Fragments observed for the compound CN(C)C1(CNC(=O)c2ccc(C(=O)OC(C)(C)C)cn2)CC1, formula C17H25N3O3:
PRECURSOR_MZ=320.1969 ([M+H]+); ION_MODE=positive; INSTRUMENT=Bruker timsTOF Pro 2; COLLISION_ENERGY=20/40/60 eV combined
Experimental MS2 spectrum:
|m/z|height|annotation|
|---:|---:|---:|
|70.0650|12|C4H8N+|
|86.0963|16|C5H12N+|
|98.0968|18|C6H12N+|
|114.1153|3|C6H14N2+|
|122.0240|6|C6H4NO2+|
|219.0766|2|C11H11N2O3+|
|231.0999|2||
|246.1235|5|C13H16N3O2+|
|264.1347|100|C13H18N3O3+|
|320.1973|26|C17H26N3O3+|
Collision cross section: 188.2
